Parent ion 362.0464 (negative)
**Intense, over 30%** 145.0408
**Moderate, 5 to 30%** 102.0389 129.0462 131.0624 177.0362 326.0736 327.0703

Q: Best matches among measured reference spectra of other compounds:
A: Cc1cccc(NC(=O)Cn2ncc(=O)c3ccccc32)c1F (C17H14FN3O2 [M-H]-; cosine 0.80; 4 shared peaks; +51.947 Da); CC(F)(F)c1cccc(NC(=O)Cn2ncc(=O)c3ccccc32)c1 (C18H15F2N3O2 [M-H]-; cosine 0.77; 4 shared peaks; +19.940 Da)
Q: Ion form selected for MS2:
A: [M+Cl]-
Q: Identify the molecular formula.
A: C17H14ClN3O2
Q: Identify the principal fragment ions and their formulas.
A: 145.0408 C8H5N2O-, 131.0624 C8H7N2-, 129.0462 C8H5N2-
Q: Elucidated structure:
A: O=C(Cn1ncc(=O)c2ccccc21)Nc1cccc(Cl)c1C
Q: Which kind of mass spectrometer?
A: Bruker timsTOF Pro 2
Q: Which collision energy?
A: 40 eV
Q: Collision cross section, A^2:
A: 260.6
